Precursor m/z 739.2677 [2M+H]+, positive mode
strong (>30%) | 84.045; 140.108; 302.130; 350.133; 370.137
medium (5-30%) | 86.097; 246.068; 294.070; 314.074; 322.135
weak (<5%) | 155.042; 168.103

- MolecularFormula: C17H18F3N3O3
- Product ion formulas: 370.137 C17H19F3N3O3+, 302.130 C16H17FN3O2+, 140.108 C8H14NO+, 86.097 C5H12N+, 84.045 C4H6NO+
- What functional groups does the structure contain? lactam; benzene ring; aryl fluoride
- What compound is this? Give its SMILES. CC(C)CN1CC(c2nc(-c3cc(OC(F)F)ccc3F)no2)CC1=O
- Compound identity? 4-{3-[5-(difluoromethoxy)-2-fluorophenyl]-1,2,4-oxadiazol-5-yl}-1-(2-methylpropyl)pyrrolidin-2-one
- MS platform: Bruker timsTOF Pro 2
- Energy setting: 60 eV
- CCS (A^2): 250.2
